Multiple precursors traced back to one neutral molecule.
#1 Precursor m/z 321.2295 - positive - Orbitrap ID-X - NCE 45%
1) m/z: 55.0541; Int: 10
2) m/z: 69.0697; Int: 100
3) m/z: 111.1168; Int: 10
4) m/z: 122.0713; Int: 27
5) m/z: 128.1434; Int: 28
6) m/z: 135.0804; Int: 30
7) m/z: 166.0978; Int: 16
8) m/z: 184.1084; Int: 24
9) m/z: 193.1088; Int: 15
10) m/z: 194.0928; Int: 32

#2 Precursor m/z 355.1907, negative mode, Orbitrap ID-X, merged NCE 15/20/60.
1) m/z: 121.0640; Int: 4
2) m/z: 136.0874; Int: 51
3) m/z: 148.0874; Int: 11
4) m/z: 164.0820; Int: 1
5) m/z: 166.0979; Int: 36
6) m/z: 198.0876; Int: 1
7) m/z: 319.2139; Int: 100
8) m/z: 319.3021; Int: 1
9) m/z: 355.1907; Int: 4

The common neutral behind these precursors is 320.2222 from 321.2295 as [M+H]+, 320.2213 from 355.1907 as [M+Cl]-.
{"formula": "C17H28N4O2", "fragments": "from the [M+Cl]- precursor, 319.2139 C17H27N4O2-, 166.0979 C8H12N3O-, 148.0874 C8H10N3-, 136.0874 C7H10N3-, 121.0640 C6H7N3-", "smiles": "C1(c2n[nH]c(CC(=O)NCCCC3CCCC3)n2)CCOCC1"}
